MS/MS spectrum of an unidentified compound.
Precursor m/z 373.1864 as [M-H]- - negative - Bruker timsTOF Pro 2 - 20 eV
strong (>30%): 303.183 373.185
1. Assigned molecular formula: C17H25F3N4O2
2. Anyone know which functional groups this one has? amide; alcohol; tertiary amine; piperidine; pyrazole; trifluoromethyl
3. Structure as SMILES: O=C(Nc1c[nH]nc1C1CCCN(CC(O)C(F)(F)F)C1)C1CCCC1
